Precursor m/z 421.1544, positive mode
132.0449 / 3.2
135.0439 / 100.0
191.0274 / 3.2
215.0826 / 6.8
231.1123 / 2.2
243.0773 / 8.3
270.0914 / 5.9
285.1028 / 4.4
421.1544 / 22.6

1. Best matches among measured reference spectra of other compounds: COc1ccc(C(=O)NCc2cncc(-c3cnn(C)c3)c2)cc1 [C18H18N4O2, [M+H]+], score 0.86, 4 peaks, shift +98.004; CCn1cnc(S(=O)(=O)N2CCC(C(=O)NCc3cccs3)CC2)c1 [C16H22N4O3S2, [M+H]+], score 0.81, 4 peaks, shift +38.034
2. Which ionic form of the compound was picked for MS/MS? [M+H]+
3. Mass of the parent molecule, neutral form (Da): 420.1467
4. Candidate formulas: C19H21F5N2O3 (-0.3 ppm), C19H24N4O5S (+0.9 ppm), C22H21ClN6O (+1.4 ppm), C21H25ClF4O2 (-1.9 ppm), C16H22F2N4O7 (+3.5 ppm); 96 CHNOPSFCl formulas within 5 ppm
5. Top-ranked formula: C19H24N4O5S
6. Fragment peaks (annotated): 215.0826 C12H11N2O2+, 135.0439 C8H7O2+, 132.0449 C8H6NO+
7. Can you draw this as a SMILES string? CCn1cnc(S(=O)(=O)N2CCC(C(=O)NCc3ccc4c(c3)OCO4)CC2)c1
8. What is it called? N-[(2H-1,3-BENZODIOXOL-5-YL)METHYL]-1-[(1-ETHYL-1H-IMIDAZOL-4-YL)SULFONYL]PIPERIDINE-4-CARBOXAMIDE
9. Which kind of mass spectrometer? Orbitrap ID-X
10. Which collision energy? NCE 20
